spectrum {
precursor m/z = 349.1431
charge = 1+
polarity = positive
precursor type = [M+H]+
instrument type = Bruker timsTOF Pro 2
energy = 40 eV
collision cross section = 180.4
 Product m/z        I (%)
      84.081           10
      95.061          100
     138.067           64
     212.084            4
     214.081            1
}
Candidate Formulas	C17H21ClN4O2 (+1.5 ppm), C15H17F5N4 (-4.3 ppm), C20H19F3O2 (+6.1 ppm); 82 CHNOPSFCl formulas within 10 ppm
Formula	C17H21ClN4O2
Rdbe	9
Groups	urea, benzene ring, piperidine, imidazole, aryl chloride
Name	4-(2-chlorophenoxy)-N-[(1-methyl-1H-imidazol-2-yl)methyl]piperidine-1-carboxamide
Smiles	N(Cc1nccn1C)C(=O)N1CCC(Oc2ccccc2Cl)CC1
